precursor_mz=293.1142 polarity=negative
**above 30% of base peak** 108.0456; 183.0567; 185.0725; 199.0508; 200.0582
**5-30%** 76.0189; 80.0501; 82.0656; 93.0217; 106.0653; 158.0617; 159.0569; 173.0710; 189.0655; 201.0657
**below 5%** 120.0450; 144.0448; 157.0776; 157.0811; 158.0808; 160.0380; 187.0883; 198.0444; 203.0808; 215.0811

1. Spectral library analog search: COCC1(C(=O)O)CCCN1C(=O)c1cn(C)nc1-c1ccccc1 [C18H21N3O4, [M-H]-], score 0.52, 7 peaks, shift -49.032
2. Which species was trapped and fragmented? [M-H]-
3. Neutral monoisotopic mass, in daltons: 294.1216
4. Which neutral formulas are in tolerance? C14H18N2O5 (-0.3 ppm), C12H20F2N2O2S (+0.4 ppm), C12H23O6P (-5.9 ppm), C12H15FN6O2 (-8.8 ppm), C8H16F2N8S (+9.5 ppm); 32 CHNOPSFCl formulas within 10 ppm
5. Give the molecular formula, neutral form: C14H18N2O5
6. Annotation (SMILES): COCC1(C(=O)O)CCCN1C(=O)c1ccc(OC)nc1
7. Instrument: Bruker timsTOF Pro 2
8. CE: 40 eV
9. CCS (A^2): 167.7
